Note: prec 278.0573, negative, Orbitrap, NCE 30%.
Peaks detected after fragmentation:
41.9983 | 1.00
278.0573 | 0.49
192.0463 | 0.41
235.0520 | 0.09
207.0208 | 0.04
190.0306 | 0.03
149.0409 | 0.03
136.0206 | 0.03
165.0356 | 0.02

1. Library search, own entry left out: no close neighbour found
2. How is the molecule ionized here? [M-H]-
3. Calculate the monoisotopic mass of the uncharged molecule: 279.0655
4. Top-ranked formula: C12H10FN3O4
5. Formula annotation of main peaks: 235.0520 C11H8FN2O3-; 207.0208 C9H4FN2O3-; 192.0463 C10H7FNO2-; 41.9983 CNO-
6. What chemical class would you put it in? Organoheterocyclic compounds > Azolidines > Imidazolidines
7. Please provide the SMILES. NC(=O)C1CC2(NC(=O)NC2=O)c2cc(F)ccc2O1
8. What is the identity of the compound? Fidarestat
